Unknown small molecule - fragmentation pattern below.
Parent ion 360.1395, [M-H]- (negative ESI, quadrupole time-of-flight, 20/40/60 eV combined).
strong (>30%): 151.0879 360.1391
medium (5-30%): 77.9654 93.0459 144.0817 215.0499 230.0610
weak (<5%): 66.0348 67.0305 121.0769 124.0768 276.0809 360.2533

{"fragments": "215.0499 C8H11N2O3S-; 151.0879 C8H11N2O-; 144.0817 C10H10N-; 93.0459 C5H5N2-; 77.9654 NO2S-", "formula": "C18H23N3O3S", "rdbe": "9", "smiles": "Cc1ccc2c(c1)CCC2NS(=O)(=O)c1cnn(C2CCOCC2)c1"}
